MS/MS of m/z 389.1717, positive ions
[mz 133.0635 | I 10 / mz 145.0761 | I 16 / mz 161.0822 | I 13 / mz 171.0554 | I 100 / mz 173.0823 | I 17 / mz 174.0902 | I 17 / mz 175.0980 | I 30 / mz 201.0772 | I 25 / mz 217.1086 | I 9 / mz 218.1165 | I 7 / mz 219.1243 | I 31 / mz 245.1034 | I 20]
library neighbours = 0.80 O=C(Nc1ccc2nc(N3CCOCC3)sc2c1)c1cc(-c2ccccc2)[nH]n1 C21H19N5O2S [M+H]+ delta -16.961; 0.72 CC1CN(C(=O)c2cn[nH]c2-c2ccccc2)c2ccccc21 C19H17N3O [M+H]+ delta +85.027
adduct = [M+H]+
formula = C21H20N6O2
smiles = O=C(Nc1ccc2nc(N3CCOCC3)[nH]c2c1)c1cn[nH]c1-c1ccccc1
name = N-[2-(morpholin-4-yl)-1H-1,3-benzodiazol-5-yl]-3-phenyl-1H-pyrazole-4-carboxamide
instrument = Orbitrap ID-X
collision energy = NCE 60%
